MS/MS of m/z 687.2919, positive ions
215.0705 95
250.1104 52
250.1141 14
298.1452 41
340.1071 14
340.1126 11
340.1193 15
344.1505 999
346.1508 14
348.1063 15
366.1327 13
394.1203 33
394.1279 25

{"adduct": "[2M+H]+", "formula": "C19H21NO5", "precursor_ion": "C38H43N2O10+", "fragments": "344.1505 C19H22NO5+; 298.1452 C18H20NO3+; 215.0705 C13H11O3+", "smiles": "O(Cc1cc(C(=O)N2CCC(C)(C(=O)O)C2)oc1C)c1ccccc1", "name": "3-methyl-1-[5-methyl-4-(phenoxymethyl)furan-2-carbonyl]pyrrolidine-3-carboxylic acid", "instrument": "Bruker timsTOF Pro 2", "collision_energy": "40 eV", "ccs": "256.8"}
